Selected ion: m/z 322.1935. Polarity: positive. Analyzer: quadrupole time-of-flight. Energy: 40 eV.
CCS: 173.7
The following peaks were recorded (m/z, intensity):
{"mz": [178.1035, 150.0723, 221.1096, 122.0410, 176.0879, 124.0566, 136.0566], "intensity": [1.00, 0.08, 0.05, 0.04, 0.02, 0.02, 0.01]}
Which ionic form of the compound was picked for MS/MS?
[M+H]+
What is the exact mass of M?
321.1853
What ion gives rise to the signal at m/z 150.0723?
C9H9FN+
State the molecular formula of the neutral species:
C17H24FN3O2
How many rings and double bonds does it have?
7
Anyone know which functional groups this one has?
aniline nitrogen; urea; benzene ring; piperidine; aryl fluoride
Tentative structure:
CC1(NC(=O)NC2CCCN(c3ccccc3F)C2)CCOC1
